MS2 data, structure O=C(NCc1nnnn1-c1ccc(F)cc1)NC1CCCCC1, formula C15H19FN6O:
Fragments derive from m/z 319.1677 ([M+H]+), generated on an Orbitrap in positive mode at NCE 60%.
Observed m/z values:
intense [>30%]: [137.0509,149.0509,165.0571]
moderate [5-30%]: [110.0399,122.0399,83.0854,123.0352,55.0541,83.0290]
faint [<5%]: [113.0396,127.0352,117.0446,56.0130]
